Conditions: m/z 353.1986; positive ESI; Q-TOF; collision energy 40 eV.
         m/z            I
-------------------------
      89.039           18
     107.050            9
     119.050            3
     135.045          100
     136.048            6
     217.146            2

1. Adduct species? [M+H]+
2. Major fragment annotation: 135.045 C8H7O2+, 107.050 C7H7O+, 89.039 C7H5+
3. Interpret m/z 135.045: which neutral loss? C12H18N4
4. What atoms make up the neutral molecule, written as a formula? C20H24N4O2
5. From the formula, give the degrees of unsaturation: 11
6. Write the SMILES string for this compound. c1(CO)cccc(C(=O)N2CC(c3nc(C4CC4)n[nH]3)C(C3CC3)C2)c1
